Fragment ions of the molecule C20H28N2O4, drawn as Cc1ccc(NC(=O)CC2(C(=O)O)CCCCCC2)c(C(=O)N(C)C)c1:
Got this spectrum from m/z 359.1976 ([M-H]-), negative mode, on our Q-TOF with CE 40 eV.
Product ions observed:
{"ions": [[177.1035,100.0],[175.0879,30.0],[106.0667,23.1],[181.0875,21.3],[162.0798,15.5],[134.0616,14.8],[137.0968,9.0],[315.2083,8.2],[109.1025,6.3],[160.0646,4.6],[146.0608,3.3]]}
Ion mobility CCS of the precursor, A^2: 190.0
